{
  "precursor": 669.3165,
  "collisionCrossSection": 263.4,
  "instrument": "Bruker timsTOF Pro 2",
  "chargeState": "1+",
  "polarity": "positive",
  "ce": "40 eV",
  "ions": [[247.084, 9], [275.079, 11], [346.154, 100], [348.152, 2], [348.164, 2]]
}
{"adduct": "[2M+Na]+", "neutral_mass": "323.1634", "formula": "C19H21N3O2", "smiles": "O=C(NC(Cc1ccccc1)C(=O)N1CCCC1)c1ccccn1"}
